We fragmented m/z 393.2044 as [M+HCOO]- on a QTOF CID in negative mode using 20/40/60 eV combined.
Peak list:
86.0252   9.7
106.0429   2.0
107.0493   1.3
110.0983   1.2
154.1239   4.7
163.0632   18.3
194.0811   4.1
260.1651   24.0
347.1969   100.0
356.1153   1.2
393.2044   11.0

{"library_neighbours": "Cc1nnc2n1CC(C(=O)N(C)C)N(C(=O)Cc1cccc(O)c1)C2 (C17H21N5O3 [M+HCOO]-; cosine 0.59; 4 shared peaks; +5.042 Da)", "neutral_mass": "348.2049", "formula": "C19H28N2O4", "neutral_losses": "CH2O2 (formic acid from the adduct) to 347.1969", "name": "2-(4-{[(2-hydroxyethyl)carbamoyl]methyl}phenoxy)-N-(4-methylcyclohexyl)acetamide", "smiles": "C1CC(NC(=O)COc2ccc(CC(=O)NCCO)cc2)CCC1C"}
